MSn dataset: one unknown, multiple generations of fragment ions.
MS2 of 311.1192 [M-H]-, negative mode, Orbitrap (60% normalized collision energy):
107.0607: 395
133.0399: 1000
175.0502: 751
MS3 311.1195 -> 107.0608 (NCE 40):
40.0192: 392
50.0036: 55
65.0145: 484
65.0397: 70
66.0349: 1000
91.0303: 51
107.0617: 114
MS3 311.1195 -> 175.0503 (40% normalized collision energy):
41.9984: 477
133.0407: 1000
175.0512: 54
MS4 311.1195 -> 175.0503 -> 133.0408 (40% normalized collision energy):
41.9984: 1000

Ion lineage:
C18H16FN2O2- -(C12H9FO2)-> C6H7N2-
C18H16FN2O2- -(C9H9F)-> C9H7N2O2- -(C2H2O)-> C7H5N2O-
Formula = C18H17FN2O2
Smiles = CC(=O)Nc1cccc(NC(=O)C2(c3ccc(F)cc3)CC2)c1
